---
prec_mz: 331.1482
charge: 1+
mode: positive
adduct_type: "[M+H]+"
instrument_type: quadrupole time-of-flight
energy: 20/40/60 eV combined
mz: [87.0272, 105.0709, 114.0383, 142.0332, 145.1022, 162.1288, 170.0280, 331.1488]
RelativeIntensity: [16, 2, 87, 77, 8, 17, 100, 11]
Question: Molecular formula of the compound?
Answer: C18H22N2O2S
Question: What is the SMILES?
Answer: Cc1ccccc1C1CCCN1C(=O)Cn1c(C)c(C)sc1=O
